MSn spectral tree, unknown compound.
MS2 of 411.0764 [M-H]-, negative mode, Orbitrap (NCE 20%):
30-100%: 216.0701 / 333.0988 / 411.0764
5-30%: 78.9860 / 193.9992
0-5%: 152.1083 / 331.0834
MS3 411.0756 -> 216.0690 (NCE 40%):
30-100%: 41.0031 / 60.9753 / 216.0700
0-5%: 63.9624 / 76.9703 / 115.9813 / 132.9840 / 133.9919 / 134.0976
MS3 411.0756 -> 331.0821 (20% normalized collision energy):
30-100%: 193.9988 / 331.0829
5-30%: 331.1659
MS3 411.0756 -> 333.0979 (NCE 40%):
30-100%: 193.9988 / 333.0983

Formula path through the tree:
C16H19ClF3N2O3S- -(C7H5ClF3N)-> C9H14NO3S-
C16H19ClF3N2O3S- -(CH4O2S)-> C15H15ClF3N2O-
C16H19ClF3N2O3S- -(CH2O2S)-> C15H17ClF3N2O-
1. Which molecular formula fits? C16H20ClF3N2O3S
2. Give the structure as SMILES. CS(=O)(=O)N(CC(=O)Nc1cc(C(F)(F)F)ccc1Cl)C1CCCCC1
3. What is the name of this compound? N-[2-chloro-5-(trifluoromethyl)phenyl]-2-[cyclohexyl(methylsulfonyl)amino]acetamide
